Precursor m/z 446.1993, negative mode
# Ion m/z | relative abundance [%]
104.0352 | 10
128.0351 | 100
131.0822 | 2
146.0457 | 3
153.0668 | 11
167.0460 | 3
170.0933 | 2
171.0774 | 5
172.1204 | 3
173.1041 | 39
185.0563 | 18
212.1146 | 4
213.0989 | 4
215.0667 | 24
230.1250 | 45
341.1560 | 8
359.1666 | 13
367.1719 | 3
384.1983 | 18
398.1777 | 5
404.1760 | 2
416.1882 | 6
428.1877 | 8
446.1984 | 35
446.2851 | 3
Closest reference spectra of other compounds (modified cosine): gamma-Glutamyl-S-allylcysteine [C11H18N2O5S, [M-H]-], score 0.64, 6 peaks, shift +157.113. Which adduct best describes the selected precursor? [M-H]-. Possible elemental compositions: C25H34FNOS2 (0.0 ppm), C16H29N7O8 (-2.6 ppm), C21H35Cl2F4N (-3.8 ppm); 70 CHNOPSFCl formulas within 5 ppm. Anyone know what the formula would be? C16H29N7O8. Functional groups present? carboxylic acid; amide; alcohol; primary amine; guanidine. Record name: Arg-gly-glu-ser. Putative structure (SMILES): OC(=O)C(CO)NC(=O)C(CCC(=O)O)NC(=O)CNC(=O)C(N)CCCN=C(N)N. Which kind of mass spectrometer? Orbitrap ID-X. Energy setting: NCE 30%.
